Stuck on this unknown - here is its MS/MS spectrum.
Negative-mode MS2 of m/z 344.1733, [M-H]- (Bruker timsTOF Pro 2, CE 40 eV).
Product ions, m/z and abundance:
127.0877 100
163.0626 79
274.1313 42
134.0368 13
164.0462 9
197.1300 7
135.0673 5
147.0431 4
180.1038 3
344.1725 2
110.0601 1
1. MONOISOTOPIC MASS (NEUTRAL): 345.1801
2. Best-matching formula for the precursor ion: C17H22N5O3-
3. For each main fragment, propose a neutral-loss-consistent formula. 274.1313 C13H16N5O2-, 197.1300 C10H17N2O2-, 163.0626 C7H7N4O-, 134.0368 C6H4N3O-, 127.0877 C6H11N2O-
4. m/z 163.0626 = C7H7N4O-
5. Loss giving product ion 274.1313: C4H6O
6. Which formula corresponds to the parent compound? C17H23N5O3
7. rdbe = 9
8. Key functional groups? amide; piperidine; furan
9. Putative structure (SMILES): CCCC(=O)N1CCCCC1C(=O)NCc1nc(-c2ccco2)n[nH]1
